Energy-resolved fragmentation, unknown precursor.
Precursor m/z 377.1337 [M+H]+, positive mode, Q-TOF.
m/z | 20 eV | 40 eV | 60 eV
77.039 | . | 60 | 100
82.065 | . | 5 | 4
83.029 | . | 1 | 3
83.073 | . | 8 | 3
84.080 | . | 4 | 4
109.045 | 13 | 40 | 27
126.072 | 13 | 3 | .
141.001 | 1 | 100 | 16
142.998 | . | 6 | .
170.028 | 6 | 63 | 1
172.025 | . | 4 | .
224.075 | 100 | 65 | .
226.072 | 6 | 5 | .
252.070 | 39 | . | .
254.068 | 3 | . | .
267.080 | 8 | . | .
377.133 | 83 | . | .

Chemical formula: C19H21FN2O3S. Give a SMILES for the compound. O=C(NCc1cccc(F)c1)C1CCCN(S(=O)(=O)c2ccccc2)C1.
